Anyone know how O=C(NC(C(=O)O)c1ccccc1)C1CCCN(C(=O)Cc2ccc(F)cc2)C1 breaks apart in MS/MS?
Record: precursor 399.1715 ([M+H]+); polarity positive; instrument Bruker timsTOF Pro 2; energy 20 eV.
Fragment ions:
84.082;51 "C5H10N+"
106.066;92
112.076;181 "C6H10NO+"
220.114;133 "C13H15FNO+"
247.125;25 "C14H16FN2O+"
248.109;1000 "C14H15FNO2+"
263.139;54 "C14H19N2O3+"
266.120;21
353.167;713 "C21H22FN2O2+"
381.161;57 "C22H22FN2O3+"
399.172;894 "C22H24FN2O4+"
